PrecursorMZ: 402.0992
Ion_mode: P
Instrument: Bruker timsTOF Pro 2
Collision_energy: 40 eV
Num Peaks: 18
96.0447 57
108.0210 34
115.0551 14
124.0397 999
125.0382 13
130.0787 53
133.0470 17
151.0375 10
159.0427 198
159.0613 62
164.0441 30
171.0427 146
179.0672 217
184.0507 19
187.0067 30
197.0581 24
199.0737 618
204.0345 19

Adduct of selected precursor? [M+H]+. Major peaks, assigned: 199.0737 C11H10F3+; 179.0672 C11H9F2+; 171.0427 C9H6F3+; 159.0427 C8H6F3+; 124.0397 C6H6NO2+. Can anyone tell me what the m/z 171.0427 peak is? C9H6F3+. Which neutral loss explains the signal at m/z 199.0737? C7H9NO4S. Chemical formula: C18H18F3NO4S. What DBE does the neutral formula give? 9. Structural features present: amide, sulfone, benzene ring, furan, trifluoromethyl. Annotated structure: CS(=O)(=O)Cc1ccc(C(=O)NC2(c3cccc(C(F)(F)F)c3)CCC2)o1. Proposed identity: 5-(methanesulfonylmethyl)-N-{1-[3-(trifluoromethyl)phenyl]cyclobutyl}furan-2-carboxamide.
